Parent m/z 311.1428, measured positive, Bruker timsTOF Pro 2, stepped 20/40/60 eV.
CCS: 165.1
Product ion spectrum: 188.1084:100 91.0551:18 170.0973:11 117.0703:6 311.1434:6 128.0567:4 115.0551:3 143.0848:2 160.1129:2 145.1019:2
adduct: [M+H]+
formula: C15H22N2O3S
name: 2-benzyl-N-(2-methanesulfonylethyl)pyrrolidine-1-carboxamide
smiles: CS(=O)(=O)CCNC(=O)N1CCCC1Cc1ccccc1
